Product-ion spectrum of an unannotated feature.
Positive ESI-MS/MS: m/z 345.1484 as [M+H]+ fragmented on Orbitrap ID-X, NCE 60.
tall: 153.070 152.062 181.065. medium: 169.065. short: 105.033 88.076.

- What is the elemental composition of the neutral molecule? C23H20O3
- Any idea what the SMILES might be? CCc1ccc(C(=O)COC(=O)c2ccccc2-c2ccccc2)cc1
